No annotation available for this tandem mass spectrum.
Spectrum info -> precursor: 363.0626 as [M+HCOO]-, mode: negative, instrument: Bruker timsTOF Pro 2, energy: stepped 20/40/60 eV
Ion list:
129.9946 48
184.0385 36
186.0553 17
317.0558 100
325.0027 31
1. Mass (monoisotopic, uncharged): 318.0650
2. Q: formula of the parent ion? C14H14F3N2O4S-
3. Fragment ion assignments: 317.0558 C13H12F3N2O2S-, 184.0385 C9H5F3N-
4. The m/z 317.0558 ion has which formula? C13H12F3N2O2S-
5. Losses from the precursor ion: CH2O2 (formic acid from the adduct) to 317.0558
6. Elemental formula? C13H13F3N2O2S
7. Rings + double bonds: 7
8. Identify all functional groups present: aniline nitrogen, nitrile, sulfonamide, benzene ring, trifluoromethyl
9. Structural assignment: N#CCCCS(=O)(=O)N1CCc2c1cccc2C(F)(F)F
